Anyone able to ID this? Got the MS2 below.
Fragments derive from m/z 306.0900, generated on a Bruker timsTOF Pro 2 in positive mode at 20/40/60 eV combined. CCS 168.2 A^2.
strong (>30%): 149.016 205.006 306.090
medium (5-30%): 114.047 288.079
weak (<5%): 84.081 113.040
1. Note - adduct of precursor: [M+H]+
2. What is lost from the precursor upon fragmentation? H2O (water) to 288.079
3. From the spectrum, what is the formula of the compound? C16H16ClNO3
4. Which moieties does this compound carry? amide, alcohol, benzene ring, piperidine, furan, aryl chloride
5. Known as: 1-[5-(2-chlorophenyl)furan-2-carbonyl]piperidin-3-ol
6. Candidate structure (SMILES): O=C(c1ccc(-c2ccccc2Cl)o1)N1CCCC(O)C1
